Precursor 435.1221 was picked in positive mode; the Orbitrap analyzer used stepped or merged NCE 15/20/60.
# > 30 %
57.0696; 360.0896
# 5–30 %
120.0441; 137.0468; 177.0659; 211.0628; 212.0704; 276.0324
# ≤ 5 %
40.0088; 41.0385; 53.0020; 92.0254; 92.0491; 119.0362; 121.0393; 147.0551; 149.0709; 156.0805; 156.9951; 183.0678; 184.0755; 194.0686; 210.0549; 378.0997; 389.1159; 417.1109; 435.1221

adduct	[M+H]+
neutral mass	434.1148
candidate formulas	C20H22N2O7S (+0.1 ppm), C13H25ClF5N2O4P (-2.9 ppm), C16H21F2N4O6P (-4.3 ppm); 135 CHNOPSFCl formulas within 5 ppm
formula	C20H22N2O7S
fragments	360.0896 C18H18NO5S+, 276.0324 C13H10NO4S+, 177.0659 C9H9N2O2+, 120.0441 C7H6NO+, 57.0696 C4H9+
rdbe	11
class	Benzoic acids and derivatives
smiles	CC(C)(C)C(=O)Oc1ccc(S(=O)(=O)Nc2ccccc2C(=O)NCC(=O)O)cc1
name	Sivelestat
